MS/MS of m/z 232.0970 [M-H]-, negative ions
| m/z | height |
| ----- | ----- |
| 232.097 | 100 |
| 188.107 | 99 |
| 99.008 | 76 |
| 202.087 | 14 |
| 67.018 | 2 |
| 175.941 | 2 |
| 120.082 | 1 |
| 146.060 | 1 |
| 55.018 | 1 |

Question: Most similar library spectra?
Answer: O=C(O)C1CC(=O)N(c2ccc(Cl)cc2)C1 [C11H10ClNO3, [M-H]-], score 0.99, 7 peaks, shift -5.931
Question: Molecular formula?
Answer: C13H15NO3
Question: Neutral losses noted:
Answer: CH2O (formaldehyde) to 202.087, CO2 (carbon dioxide) to 188.107
Question: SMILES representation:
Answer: c1cc(N2CC(C(=O)O)CC2=O)cc(C)c1C
Question: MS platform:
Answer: Orbitrap ID-X
Question: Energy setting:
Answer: NCE 20%
